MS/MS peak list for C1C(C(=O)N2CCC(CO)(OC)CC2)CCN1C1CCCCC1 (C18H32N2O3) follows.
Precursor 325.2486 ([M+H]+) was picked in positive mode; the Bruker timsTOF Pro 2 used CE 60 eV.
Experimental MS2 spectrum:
> 30 %	70.0653 [C4H8N+] 96.0809 [C6H10N+] 98.0598 [C5H8NO+] 110.0967 [C7H12N+] 114.0917 [C6H12NO+] 180.1387 [C11H18NO+] 214.1439 [C11H20NO3+]
5–30 %	97.0645 [C6H9O+]
CCS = 184.4
